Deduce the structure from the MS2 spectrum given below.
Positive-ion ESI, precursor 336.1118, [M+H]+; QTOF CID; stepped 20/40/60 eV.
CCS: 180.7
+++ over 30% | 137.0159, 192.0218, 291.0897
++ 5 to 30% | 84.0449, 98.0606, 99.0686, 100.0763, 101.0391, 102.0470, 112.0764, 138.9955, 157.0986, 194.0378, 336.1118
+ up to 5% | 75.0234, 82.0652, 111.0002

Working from [M+H]+: M = 336.1118 - 1.0073 = 335.1045 Da.
Elemental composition C16H18ClN3O3 (+2.5 ppm, RDBE 9), picked from 74 formulas within 10 ppm.
Main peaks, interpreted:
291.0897 C15H16ClN2O2+, loss of formamide (or NH3 + CO) (CH3NO)
192.0218 C10H7ClNO+, loss of C6H12N2O2
112.0764 C6H10NO+, loss of C10H9ClN2O2
100.0763 C5H10NO+, loss of C11H9ClN2O2; methylene-morpholinium
99.0686 C5H9NO+, loss of C11H10ClN2O2
Conclusion: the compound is CC1OCCN(Cc2ncc(-c3cccc(Cl)c3)o2)C1C(N)=O, formula C16H18ClN3O3.
